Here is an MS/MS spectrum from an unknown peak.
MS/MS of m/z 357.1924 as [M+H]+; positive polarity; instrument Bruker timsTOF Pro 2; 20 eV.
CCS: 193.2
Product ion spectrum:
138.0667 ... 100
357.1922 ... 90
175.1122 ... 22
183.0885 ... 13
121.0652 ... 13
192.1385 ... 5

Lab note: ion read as [M+H]+, so M = 357.1924 - 1.0073 = 356.1851 Da.
Of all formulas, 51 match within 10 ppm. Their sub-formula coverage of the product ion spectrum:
C19H24N4O3 +0.8 ppm, 100%
C12H24N10OS -1.1 ppm, 100%
C16H25FN4O4 -2.4 ppm, 100%
C14H25ClN8O +3.2 ppm, 100%
C13H25N8O2P +3.7 ppm, 100%
Tied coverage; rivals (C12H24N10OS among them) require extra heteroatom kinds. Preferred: C19H24N4O3, +0.8 ppm, RDBE 10.
Breaking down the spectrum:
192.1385 C12H18NO+, loss of C7H7N3O2
183.0885 C7H11N4O2+, loss of C12H14O
175.1122 C12H15O+, loss of C7H10N4O2
138.0667 C6H8N3O+, loss of C13H17NO2
121.0652 C8H9O+, loss of C11H16N4O2
Q: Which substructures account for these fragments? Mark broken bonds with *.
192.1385 *NC(Cc1cccc(OC)c1)C1CC1
183.0885 *NC(=O)C(=O)Nc1cc(C)nn1C
175.1122 *C(Cc1cccc(OC)c1)C1CC1
138.0667 *C(=O)Nc1cc(C)nn1C
The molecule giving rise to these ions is Cc1cc(NC(=O)C(=O)NC(Cc2cccc(OC)c2)C2CC2)n(C)n1 (C19H24N4O3).
Positional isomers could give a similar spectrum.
